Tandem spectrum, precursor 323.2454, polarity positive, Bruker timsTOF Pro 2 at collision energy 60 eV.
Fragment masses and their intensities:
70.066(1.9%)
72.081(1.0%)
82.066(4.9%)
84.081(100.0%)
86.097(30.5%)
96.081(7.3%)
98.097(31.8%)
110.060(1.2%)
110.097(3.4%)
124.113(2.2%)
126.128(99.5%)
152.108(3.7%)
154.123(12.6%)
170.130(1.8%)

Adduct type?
[M+H]+
Identify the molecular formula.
C17H30N4O2
Moieties:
amide, tertiary amine, urea, piperidine
Identify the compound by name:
1-[1-(1-propylpiperidine-3-carbonyl)piperidin-3-yl]imidazolidin-2-one
Structure, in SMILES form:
CCCN1CCCC(C(=O)N2CCCC(N3CCNC3=O)C2)C1
